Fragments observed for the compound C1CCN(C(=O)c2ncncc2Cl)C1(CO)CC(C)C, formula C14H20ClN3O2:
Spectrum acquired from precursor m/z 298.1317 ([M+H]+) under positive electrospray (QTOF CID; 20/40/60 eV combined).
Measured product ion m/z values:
intense [>30%]: 96.0816 112.9906 123.1173 280.1217
moderate [5-30%]: 81.0705 85.9798 140.1437 140.9857 158.0119 170.0121 196.0639 224.0594
CCS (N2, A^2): 164.2
